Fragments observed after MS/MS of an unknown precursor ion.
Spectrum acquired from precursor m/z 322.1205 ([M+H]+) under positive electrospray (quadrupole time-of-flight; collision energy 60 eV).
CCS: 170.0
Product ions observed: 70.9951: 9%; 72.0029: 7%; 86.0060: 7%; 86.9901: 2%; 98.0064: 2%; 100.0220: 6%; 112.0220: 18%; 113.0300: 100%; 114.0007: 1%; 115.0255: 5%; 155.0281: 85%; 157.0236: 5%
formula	C13H18F3N3OS
smiles	Cc1ncc(CNC(=O)N(CCC(F)(F)F)C2CCC2)s1
